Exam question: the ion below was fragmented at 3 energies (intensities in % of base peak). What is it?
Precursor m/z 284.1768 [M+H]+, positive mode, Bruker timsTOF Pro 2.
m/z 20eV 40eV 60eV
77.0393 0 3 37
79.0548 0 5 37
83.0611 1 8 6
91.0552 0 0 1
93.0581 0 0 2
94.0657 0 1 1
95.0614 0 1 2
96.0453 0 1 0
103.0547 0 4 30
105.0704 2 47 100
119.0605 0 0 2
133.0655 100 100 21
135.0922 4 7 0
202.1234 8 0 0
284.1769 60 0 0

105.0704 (C8H9+) becomes the base peak at high energy, while 133.0655 (C9H9O+) holds that role at low energy.
Determine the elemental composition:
C17H21N3O
Structural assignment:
Cc1cc(C)cc(C(=O)N2CCCC2c2ccnn2C)c1
